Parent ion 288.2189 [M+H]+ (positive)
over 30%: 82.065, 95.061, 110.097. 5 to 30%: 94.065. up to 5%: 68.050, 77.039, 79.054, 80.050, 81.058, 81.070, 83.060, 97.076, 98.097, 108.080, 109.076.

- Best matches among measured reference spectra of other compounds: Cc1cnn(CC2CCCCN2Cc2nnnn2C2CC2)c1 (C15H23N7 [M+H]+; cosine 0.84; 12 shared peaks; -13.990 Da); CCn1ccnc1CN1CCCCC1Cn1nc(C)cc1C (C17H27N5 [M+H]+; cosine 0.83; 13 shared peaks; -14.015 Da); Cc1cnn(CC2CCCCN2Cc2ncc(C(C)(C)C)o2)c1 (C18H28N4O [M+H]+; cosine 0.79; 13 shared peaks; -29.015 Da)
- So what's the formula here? C16H25N5
- Major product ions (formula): 110.097 C7H12N+, 95.061 C5H7N2+, 94.065 C6H8N+, 82.065 C5H8N+, 79.054 C6H7+
- Structure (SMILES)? C1CCC(Cn2nc(C)cc2C)N(Cc2nccn2C)C1
- Instrument: Bruker timsTOF Pro 2
- CE: 60 eV
- Collision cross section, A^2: 165.3
